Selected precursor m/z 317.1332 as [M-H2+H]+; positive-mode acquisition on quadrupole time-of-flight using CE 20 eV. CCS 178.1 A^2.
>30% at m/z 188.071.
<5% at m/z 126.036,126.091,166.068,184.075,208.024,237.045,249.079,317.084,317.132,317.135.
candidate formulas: C13H22N2O7 (-3.5 ppm), C17H22N2O2S (+4.3 ppm), C9H19ClN10O (-5.1 ppm), C12H20F2N6S (-7.1 ppm), C13H26Cl2F2N2 (-8.0 ppm); 45 CHNOPSFCl formulas within 10 ppm
formula: C17H22N2O2S
precursor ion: C17H21N2O2S+
smiles: CCCC1SCCN1C(=O)c1ccc2c(c1)CCC(=O)N2C
